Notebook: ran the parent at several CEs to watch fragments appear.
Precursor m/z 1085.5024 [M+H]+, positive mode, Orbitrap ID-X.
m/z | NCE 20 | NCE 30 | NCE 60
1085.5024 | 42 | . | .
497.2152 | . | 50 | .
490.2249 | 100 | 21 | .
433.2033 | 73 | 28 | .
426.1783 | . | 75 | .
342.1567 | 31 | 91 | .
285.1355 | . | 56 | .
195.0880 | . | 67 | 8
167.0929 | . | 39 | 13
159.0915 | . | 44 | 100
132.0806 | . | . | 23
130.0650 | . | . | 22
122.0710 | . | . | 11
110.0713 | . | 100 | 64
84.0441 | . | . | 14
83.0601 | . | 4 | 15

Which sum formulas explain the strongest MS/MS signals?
159.0915 C10H11N2+; 132.0806 C9H10N+; 130.0650 C9H8N+; 110.0713 C5H8N3+; 84.0441 C4H6NO+; 83.0601 C4H7N2+
Elemental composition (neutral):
C51H68N14O11S
Which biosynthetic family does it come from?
Amino acids and Peptides / Oligopeptides / Linear peptides
Translate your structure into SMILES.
C(=O)(NC(C(=O)NCC(=O)NC(Cc1cnc[nH]1)C(=O)NC(Cc1ccccc1)C(=O)NC(CCSC)C(N)=O)C(C)C)C(C)NC(=O)C(Cc1c[nH]c2ccccc12)NC(=O)C(CCC(N)=O)NC(=O)C1CCC(=O)N1
Compound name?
litorin
